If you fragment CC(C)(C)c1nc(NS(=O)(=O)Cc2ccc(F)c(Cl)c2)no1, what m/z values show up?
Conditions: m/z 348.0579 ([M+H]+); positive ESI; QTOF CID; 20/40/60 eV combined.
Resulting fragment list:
strong: 143.0064
medium: 107.0298,154.0982,158.0175,264.0905,284.0966
weak: 108.0374,116.9908,348.0582
